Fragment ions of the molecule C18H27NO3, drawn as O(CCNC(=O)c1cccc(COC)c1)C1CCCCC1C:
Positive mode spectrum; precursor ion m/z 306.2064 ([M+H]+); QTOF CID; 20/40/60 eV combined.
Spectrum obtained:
# 30-100%
89.0390 [C7H5+] / 149.0605 [C9H9O2+] / 210.1131 [C11H16NO3+]
# 5-30%
91.0548 [C7H7+] / 97.1018 [C7H13+] / 119.0502 [C8H7O+] / 121.0655 [C8H9O+] / 192.1024 [C11H14NO2+] / 193.0864 [C11H13O3+]
# 0-5%
77.0387 [C6H5+] / 178.0868 [C10H12NO2+]
Collision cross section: 180.8
